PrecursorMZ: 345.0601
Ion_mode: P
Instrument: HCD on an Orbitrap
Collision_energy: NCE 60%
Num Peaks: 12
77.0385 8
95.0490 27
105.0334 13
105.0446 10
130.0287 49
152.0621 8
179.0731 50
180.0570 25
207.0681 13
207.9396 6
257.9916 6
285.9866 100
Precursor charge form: [M+H]+. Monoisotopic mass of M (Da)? 344.0524. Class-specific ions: 105.0334 = benzoyl; 77.0385 = phenyl. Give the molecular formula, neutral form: C17H17BrN2O. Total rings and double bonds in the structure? 10. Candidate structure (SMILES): CCCN1C(=O)c2ccccc2NC1c1ccc(Br)cc1.
